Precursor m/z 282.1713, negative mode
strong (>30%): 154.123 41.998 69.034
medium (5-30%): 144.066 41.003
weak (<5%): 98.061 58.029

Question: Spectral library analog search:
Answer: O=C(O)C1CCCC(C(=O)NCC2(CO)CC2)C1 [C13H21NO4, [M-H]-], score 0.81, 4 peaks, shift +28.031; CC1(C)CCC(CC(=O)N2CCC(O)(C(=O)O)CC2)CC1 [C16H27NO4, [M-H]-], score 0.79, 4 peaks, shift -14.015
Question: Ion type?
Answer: [M-H]-
Question: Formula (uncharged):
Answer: C15H25NO4
Question: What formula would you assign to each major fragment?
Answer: 154.123 C9H16NO-; 69.034 C4H5O-; 41.998 CNO-
Question: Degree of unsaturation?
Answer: 4
Question: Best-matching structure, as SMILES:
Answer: O=C(CC1CCCCCC1)N1CCC(O)(C(=O)O)CC1
Question: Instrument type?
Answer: Orbitrap ID-X
Question: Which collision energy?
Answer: NCE 60
